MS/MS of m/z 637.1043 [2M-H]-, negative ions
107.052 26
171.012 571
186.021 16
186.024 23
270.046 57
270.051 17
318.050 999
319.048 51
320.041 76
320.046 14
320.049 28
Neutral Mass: 319.0548
Formula: C12H17NO5S2
Fragments: 171.012 C7H7O3S-
Smiles: O=C(O)C(CCSC)NS(=O)(=O)c1ccccc1OC
Instrument: Bruker timsTOF Pro 2
Collision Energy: 40 eV
Ccs: 233.2
